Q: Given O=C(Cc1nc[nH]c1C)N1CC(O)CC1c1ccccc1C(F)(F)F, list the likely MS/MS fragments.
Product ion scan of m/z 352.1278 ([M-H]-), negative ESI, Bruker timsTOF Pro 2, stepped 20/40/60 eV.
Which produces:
peak_mz:93.0464 rel:49
peak_mz:95.0612 rel:13
peak_mz:95.0649 rel:4
peak_mz:121.0410 rel:86
peak_mz:145.0276 rel:6
peak_mz:154.0649 rel:2
peak_mz:161.0710 rel:2
peak_mz:172.0556 rel:5
peak_mz:172.0769 rel:2
peak_mz:274.0984 rel:3
peak_mz:312.1154 rel:5
peak_mz:314.1098 rel:9
peak_mz:332.1224 rel:9
peak_mz:334.1166 rel:7
peak_mz:352.1288 rel:100
